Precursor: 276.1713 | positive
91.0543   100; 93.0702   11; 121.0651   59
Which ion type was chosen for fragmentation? [M+H]+. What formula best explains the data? C15H21N3O2. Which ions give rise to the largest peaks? 121.0651 C8H9O+; 93.0702 C7H9+; 91.0543 C7H7+. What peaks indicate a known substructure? 91.0543 = benzyl/tropylium. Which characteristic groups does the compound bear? methoxy; tertiary amine; benzene ring. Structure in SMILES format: c1cccc(CN(C)Cc2nc(C(C)C)no2)c1OC. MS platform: Bruker timsTOF Pro 2. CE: 40 eV. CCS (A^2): 164.2.
